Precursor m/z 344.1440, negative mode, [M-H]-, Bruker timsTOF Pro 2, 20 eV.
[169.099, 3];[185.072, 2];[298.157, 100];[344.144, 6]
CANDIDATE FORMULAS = C18H23N3O2S (+0.5 ppm), C11H23N9S2 (-1.5 ppm), C12H25F2N3O4S (-6.1 ppm); 57 CHNOPSFCl formulas within 10 ppm
FORMULA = C18H23N3O2S
RDBE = 9
SMILES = CC(C)N(C)C(=O)C1CSCN1C(=O)Cc1c[nH]c2ccccc12
